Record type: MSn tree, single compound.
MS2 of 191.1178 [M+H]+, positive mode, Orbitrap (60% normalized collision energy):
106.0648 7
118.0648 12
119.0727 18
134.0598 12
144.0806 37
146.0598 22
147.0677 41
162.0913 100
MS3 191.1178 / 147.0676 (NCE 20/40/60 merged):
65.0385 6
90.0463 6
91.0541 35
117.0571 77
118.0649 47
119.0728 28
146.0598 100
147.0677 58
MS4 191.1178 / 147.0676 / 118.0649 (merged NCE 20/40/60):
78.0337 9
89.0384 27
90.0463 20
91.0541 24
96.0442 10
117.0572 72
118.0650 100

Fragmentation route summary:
C11H15N2O+, minus C2H6N gives C9H9NO+, minus CHO gives C8H8N+
Formula: C11H14N2O. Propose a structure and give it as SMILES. c1cnc2c(c1)COC21CCNCC1.
